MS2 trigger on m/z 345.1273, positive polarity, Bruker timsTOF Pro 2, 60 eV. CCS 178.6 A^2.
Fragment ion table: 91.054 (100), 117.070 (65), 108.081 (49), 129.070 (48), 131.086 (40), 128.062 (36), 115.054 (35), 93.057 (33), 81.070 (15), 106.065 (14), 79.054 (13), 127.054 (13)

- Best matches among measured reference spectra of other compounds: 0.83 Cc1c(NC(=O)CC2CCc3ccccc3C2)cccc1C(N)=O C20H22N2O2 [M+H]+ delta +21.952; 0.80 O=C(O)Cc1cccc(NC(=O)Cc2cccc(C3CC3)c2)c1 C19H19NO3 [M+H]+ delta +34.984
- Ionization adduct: [M+H]+
- Mass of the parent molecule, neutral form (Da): 344.1195
- Possible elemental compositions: C18H20N2O3S (+1.6 ppm), C17H22ClFO4 (+2.8 ppm), C15H18F2N2O5 (+4.8 ppm), C10H25ClN6OS2 (-5.7 ppm); 82 CHNOPSFCl formulas within 10 ppm
- Based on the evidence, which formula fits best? C18H20N2O3S
- Annotate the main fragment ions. 131.086 C10H11+; 129.070 C10H9+; 128.062 C10H8+; 117.070 C9H9+; 115.054 C9H7+; 108.081 C7H10N+; 93.057 C6H7N+; 91.054 C7H7+
- Can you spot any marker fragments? 91.054 = benzyl/tropylium
- Deduced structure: NS(=O)(=O)Cc1cccc(NC(=O)CC2CCc3ccccc32)c1
- Proposed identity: 2-(2,3-dihydro-1H-inden-1-yl)-N-[3-(sulfamoylmethyl)phenyl]acetamide
